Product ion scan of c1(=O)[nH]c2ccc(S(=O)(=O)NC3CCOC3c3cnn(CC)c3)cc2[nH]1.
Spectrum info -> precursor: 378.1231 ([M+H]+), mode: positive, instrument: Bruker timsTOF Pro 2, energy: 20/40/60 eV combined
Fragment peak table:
strong (30-100%):
105.045 [C6H5N2+] 133.040 [C7H5N2O+] 149.035 181.121 197.002 [C7H5N2O3S+] 282.054 [C11H12N3O4S+] 378.124 [C16H20N5O4S+]
medium (5-30%):
84.044 [C4H6NO+] 97.076 [C5H9N2+] 109.076 [C6H9N2+] 150.103 [C8H12N3+] 152.118 [C8H14N3+] 164.119 [C9H14N3+] 165.103 [C9H13N2O+] 181.007 [C7H5N2O2S+] 182.128 [C9H16N3O+]
Ion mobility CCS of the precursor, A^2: 193.0
